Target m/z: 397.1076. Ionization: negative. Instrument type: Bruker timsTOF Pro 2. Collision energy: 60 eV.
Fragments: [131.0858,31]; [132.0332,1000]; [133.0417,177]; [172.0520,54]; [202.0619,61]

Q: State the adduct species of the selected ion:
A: [M-H]-
Q: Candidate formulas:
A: C20H19ClN4O3 (+0.8 ppm), C11H20F5N4O4P (+1.6 ppm), C17H23ClN4O3S (-7.7 ppm), C24H19N2O2P (-8.9 ppm); 186 CHNOPSFCl formulas within 10 ppm
Q: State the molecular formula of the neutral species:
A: C20H19ClN4O3
Q: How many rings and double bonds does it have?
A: 13
Q: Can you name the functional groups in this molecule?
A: amide; benzene ring; imidazole; aryl chloride
Q: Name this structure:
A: 5-[4-(4-chlorobenzoyl)-1,4-diazepane-1-carbonyl]-2,3-dihydro-1H-1,3-benzodiazol-2-one
Q: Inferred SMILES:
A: O=C(c1ccc(Cl)cc1)N1CCCN(C(=O)c2ccc3[nH]c(=O)[nH]c3c2)CC1
